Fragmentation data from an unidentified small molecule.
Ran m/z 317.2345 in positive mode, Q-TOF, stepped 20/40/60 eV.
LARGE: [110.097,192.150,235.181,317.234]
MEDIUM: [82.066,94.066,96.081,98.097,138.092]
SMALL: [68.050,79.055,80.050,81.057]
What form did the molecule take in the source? [M+H]+
Which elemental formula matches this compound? C18H28N4O
What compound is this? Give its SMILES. Cc1cnn(CC2CCCCN2Cc2ncc(C(C)(C)C)o2)c1
What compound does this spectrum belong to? 1-[(5-tert-butyl-1,3-oxazol-2-yl)methyl]-2-[(4-methyl-1H-pyrazol-1-yl)methyl]piperidine
